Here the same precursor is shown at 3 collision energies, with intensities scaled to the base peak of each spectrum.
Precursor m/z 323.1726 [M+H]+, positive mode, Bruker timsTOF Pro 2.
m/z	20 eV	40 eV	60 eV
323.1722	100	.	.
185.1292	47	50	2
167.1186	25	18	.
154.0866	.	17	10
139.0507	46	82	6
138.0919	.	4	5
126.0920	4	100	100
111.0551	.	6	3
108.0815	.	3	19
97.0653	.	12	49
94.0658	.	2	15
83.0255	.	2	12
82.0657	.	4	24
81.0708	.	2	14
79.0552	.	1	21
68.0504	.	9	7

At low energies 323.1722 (C15H23N4O4+) dominates the spectrum; 126.0920 (C7H12NO+) does so at high energies.
fragments	185.1292 C9H17N2O2+, 167.1186 C9H15N2O+, 154.0866 C8H12NO2+, 139.0507 C6H7N2O2+, 126.0920 C7H12NO+, 108.0815 C7H10N+, 97.0653 C6H9O+, 94.0658 C6H8N+
formula	C15H22N4O4
smiles	C(Cc1nc(C)no1)C(=O)N1CC2COCCC2(C(=O)NC)C1
